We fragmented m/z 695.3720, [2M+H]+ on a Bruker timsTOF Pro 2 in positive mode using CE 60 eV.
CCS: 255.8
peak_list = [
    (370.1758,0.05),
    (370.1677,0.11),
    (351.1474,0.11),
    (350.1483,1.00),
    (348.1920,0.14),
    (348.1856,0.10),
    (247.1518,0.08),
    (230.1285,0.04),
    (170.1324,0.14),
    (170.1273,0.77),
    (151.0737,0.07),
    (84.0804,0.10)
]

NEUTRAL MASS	347.1821
PRECURSOR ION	C32H49F6N6O4+
FRAGMENTS	230.1285 C13H16N3O+; 170.1273 C8H16N3O+; 84.0804 C5H10N+
DIAGNOSTIC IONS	84.0804 = tetrahydropyridinium (piperidine type)
FORMULA	C16H24F3N3O2
RDBE	5
GROUPS	amide, urea, piperidine, trifluoromethyl
SMILES	O=C(C1CCCCC1C(F)(F)F)N1CCC(N2CCNC2=O)CC1
